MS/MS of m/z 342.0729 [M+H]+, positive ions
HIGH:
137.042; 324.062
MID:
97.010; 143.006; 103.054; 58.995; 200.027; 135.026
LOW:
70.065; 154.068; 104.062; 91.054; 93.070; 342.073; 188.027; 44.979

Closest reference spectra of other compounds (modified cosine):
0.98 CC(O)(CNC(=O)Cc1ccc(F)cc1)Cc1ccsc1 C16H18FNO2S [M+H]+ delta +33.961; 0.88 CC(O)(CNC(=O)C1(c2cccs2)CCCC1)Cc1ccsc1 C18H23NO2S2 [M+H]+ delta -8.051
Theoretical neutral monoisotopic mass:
341.0653
Formula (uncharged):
C16H17ClFNO2S
Any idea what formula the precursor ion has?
C16H18ClFNO2S+
Assigned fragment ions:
324.062 C16H16ClFNOS+, 200.027 C9H8ClFNO+, 154.068 C8H12NS+, 143.006 C7H5ClF+, 137.042 C8H9S+, 135.026 C8H7S+, 97.010 C5H5S+, 70.065 C4H8N+
Informative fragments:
91.054 = benzyl/tropylium
What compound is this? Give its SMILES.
CC(O)(CNC(=O)Cc1c(F)cccc1Cl)Cc1ccsc1
Identify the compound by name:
2-(2-chloro-6-fluorophenyl)-N-{2-hydroxy-2-[(thiophen-3-yl)methyl]propyl}acetamide
Instrument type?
Orbitrap ID-X
Which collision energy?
NCE 15/20/60 merged
